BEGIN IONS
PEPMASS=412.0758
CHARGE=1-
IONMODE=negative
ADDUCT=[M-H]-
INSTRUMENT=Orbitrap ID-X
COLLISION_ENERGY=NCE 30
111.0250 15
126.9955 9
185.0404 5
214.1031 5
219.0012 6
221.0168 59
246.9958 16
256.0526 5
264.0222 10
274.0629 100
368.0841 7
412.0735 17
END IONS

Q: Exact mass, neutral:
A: 413.0830
Q: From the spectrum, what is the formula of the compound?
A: C22H17ClFNO4
Q: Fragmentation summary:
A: 368.0841 C21H16ClFNO2-; 274.0629 C15H13ClNO2-; 264.0222 C16H7ClNO-; 256.0526 C15H11ClNO-; 214.1031 C14H13FN-; 185.0404 C12H6FO-; 126.9955 C6H4ClO-; 111.0250 C6H4FO-
Q: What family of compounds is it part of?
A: Benzene and substituted derivatives / Benzoic acids and derivatives
Q: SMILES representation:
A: O=C(NC(C)c1ccc(C(=O)O)cc1)c1cc(Cl)ccc1Oc1ccc(F)cc1
